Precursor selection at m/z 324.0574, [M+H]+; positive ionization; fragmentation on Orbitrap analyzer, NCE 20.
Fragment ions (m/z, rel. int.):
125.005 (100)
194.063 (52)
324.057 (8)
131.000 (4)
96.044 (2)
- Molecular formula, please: C14H14ClN3O2S
- Deduce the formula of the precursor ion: C14H15ClN3O2S+
- Fragment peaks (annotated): 194.063 C10H12NOS+, 131.000 C4H4ClN2O+, 125.005 C6H5OS+
- How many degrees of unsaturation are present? 9
- Structure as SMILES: Cc1csc(C(=O)N2CCC(Oc3ncc(Cl)cn3)C2)c1
